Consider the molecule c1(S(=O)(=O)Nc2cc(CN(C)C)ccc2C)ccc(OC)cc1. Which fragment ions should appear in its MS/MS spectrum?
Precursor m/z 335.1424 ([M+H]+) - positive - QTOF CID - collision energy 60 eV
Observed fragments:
|idx|m/z|Relative|annotation|
|:-:|:-:|:-:|:-:|
|1|77.039|100.0|C6H5+|
|2|79.054|7.9|C6H7+|
|3|91.054|66.5|C7H7+|
|4|92.026|61.7|C6H4O+|
|5|95.049|10.3|C6H7O+|
|6|106.065|10.3|C7H8N+|
|7|107.050|36.7|C7H7O+|
|8|118.066|21.6|C8H8N+|
|9|119.073|42.2|C8H9N+|
|10|123.045|28.4||
|11|168.082|7.0||
|12|196.076|8.3||
Collision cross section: 181.1
